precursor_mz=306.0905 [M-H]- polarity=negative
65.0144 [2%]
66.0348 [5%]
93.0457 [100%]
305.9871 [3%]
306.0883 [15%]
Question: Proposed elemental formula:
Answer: C16H18ClNO3
Question: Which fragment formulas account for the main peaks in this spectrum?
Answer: 66.0348 C4H4N-
Question: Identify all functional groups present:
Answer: amide, methoxy, benzene ring, furan, aryl chloride
Question: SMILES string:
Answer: COC(CNC(=O)CCc1cccc(Cl)c1)c1ccco1
Question: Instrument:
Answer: Orbitrap ID-X, MSn scans merged into one pseudo-MS2
Question: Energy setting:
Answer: NCE 20/30/40/60 merged
